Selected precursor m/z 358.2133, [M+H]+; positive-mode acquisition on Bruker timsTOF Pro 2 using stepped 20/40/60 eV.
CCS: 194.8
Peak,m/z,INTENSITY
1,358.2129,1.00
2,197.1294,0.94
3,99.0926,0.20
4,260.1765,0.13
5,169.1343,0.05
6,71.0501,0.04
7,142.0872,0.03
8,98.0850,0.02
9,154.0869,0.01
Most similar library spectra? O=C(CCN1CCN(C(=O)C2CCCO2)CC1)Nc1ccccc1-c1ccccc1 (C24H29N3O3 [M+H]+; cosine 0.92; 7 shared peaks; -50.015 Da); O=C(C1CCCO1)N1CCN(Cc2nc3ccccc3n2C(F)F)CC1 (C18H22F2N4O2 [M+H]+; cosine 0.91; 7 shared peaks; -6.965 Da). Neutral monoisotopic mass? 357.2052. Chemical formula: C20H27N3O3. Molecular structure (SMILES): O=C(CN1CCN(C(=O)C2CCCO2)CC1)N1CCc2ccccc2C1.
